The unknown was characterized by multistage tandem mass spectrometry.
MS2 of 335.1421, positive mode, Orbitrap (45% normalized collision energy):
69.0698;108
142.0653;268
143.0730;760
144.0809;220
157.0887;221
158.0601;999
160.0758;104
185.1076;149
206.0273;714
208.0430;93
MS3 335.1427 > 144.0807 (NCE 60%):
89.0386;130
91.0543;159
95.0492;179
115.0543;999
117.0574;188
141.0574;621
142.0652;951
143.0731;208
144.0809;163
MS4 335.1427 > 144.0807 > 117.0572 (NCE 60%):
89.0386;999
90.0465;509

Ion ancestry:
C17H23N2O3S+ -(C7H13NO3S)-> C10H10N+ -(C2H3)-> C8H7N+
{"adduct": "[M+H]+", "formula": "C17H22N2O3S", "smiles": "CCC1(C)COCCN1S(=O)(=O)c1c(C)ccc2ncccc12"}
